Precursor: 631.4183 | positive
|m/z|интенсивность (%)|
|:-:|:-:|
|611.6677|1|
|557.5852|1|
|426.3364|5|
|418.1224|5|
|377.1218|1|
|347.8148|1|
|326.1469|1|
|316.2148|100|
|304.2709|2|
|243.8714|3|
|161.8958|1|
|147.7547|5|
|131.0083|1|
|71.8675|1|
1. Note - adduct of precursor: [2M+H]+
2. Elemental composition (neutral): C17H25N5O
3. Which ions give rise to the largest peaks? 316.2148 C17H26N5O+
4. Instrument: Bruker timsTOF Pro 2
5. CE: 20 eV
6. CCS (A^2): 257.3
